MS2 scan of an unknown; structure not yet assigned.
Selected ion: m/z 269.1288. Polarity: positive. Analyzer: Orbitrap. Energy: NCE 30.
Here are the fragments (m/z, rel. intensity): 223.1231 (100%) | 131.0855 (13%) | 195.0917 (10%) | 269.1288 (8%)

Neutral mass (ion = [M+H]+): 269.1288 - 1.0073 = 268.1215 Da.
11 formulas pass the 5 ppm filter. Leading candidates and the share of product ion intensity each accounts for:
C7H18FN6O2P +0.9 ppm, 100%
C16H16N2O2 +1.3 ppm, 100%
C8H20N4O4S +3.7 ppm, 81%
C11H17ClN6 +4.5 ppm, 10%
Coverage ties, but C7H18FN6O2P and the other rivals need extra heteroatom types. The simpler C16H16N2O2 is right (+1.3 ppm; RDBE 10).
Breaking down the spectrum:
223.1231 C15H15N2+, loss of formic acid (or H2O + CO) (CH2O2)
195.0917 C13H11N2+, loss of C3H6O2 (methyl acetate or propionic acid)
131.0855 C10H11+, loss of C6H6N2O2
We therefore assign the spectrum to c1ccccc1C1CCN(c2cccc(C(=O)O)n2)C1, a compound of formula C16H16N2O2.
